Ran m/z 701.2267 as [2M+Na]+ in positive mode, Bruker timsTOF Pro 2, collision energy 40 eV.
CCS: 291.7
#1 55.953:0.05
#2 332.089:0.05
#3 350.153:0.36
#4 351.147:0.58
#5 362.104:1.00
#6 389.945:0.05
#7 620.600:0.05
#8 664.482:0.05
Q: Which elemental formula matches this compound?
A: C16H16F3N3O2
